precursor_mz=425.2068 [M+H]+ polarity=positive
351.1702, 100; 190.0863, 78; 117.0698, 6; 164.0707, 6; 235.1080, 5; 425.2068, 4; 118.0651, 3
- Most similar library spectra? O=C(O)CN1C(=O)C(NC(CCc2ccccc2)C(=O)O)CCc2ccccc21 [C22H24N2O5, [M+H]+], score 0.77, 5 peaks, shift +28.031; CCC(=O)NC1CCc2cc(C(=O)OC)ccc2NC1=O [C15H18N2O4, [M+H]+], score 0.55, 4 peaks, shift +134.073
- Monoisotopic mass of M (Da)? 424.1998
- Deduce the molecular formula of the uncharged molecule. C24H28N2O5
- Identify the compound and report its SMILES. OC(=O)CN1C(=O)C(NC(CCc2ccccc2)C(=O)OCC)CCc2ccccc21
- Give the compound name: benazepril
- Which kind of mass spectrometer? Orbitrap ID-X
- Which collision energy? NCE 30
